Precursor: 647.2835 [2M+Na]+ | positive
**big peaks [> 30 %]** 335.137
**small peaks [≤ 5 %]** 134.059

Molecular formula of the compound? C18H20N2O3
What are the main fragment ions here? 335.137 C18H20N2NaO3+
What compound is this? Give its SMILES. O=C(O)C1CCCN(C(=O)NCc2ccc3ccccc3c2)C1
Instrument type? Bruker timsTOF Pro 2
Energy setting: 40 eV
Collision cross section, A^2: 234.5
